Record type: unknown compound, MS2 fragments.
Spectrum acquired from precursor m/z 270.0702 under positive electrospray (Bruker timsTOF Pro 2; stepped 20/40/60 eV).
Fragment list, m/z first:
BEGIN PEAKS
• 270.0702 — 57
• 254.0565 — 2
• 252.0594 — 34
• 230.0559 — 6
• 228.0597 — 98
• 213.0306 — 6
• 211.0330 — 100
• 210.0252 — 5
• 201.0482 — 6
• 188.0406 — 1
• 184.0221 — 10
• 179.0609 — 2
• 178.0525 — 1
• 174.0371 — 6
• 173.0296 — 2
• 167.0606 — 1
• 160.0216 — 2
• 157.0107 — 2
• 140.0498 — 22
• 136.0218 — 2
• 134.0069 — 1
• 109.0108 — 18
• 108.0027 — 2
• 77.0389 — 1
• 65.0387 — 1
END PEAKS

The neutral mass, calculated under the [M+H]+ assumption, is 270.0702 - 1.0073 = 269.0629 Da.
Of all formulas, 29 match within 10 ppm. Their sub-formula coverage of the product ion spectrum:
C9H14F2NO4P +0.3 ppm, 75%
C8H10F3N3O4 +2.2 ppm, 81%
C14H11N3OS +2.4 ppm, 95%
C13H13ClFNO2 +3.9 ppm, 74%
C7H8FN9S +8.1 ppm, 85%
Alternative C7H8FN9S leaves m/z 252.0594 unexplained; C14H11N3OS annotates it as C14H10N3S+.
The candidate C14H11N3OS wins on explained fragment intensity; error +2.4 ppm, RDBE 11.
Annotated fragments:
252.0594 C14H10N3S+, loss of water (H2O)
228.0597 C12H10N3S+, loss of ketene (C2H2O)
211.0330 C12H7N2S+, loss of C2H5NO
210.0252 C12H6N2S+, loss of C2H6NO
Structural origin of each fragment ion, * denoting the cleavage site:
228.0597 *Nc1ccc(-c2nc3ccccc3s2)cn1
211.0330 *c1ccc(-c2nc3ccccc3s2)cn1
210.0252 *c1ccc(-c2nc3ccccc3s2)cn1
All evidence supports C14H11N3OS with the connectivity CC(=O)Nc1ccc(-c2nc3ccccc3s2)cn1.
